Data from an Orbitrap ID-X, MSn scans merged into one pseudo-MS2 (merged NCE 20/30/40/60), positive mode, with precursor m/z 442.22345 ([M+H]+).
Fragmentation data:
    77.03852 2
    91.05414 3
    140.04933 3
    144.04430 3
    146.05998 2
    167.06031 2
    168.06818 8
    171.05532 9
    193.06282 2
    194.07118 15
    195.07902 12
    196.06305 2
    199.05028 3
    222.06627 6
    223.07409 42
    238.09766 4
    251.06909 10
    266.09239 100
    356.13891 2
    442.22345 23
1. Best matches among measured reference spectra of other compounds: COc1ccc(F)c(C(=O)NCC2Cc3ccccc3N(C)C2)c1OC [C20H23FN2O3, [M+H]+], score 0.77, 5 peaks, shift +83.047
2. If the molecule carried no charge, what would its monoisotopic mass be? 441.2165
3. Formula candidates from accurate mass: C12H30F3N7O7 (+0.7 ppm), C26H27N5O2 (-0.7 ppm), C16H33F2N7OS2 (+1.3 ppm), C21H27F4N5O (+2.3 ppm); 52 CHNOPSFCl formulas within 5 ppm
4. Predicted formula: C26H27N5O2
5. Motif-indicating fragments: 91.05414 = benzyl/tropylium, 77.03852 = phenyl
6. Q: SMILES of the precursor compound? c1cc(OC)ccc1-n1ncc(C(=O)N2CCN(Cc3ccccc3)CC2)c1-n1cccc1
